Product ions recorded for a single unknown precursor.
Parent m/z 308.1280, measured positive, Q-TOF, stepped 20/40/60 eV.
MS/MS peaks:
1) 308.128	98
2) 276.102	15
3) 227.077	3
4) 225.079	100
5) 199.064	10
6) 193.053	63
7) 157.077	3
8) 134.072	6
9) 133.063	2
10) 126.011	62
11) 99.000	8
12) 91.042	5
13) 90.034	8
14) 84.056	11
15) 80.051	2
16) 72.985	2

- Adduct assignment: [M+H]+
- Calculate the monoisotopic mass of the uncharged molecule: 307.1200
- Main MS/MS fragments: 276.102 C13H15ClN5+; 225.079 C11H14ClN2O+; 199.064 C9H12ClN2O+; 193.053 C10H10ClN2+; 134.072 C7H8N3+; 126.011 C6H5ClN+; 90.034 C6H4N+; 84.056 C3H6N3+
- Losses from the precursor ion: CH4O (methanol) to 276.102
- Assigned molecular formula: C14H18ClN5O
- Groups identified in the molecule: methoxy, tertiary amine, pyridine, pyrrolidine, aryl chloride
- Elucidated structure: N1(Cc2ccncc2Cl)CC(OC)CC1c1nc(C)n[nH]1
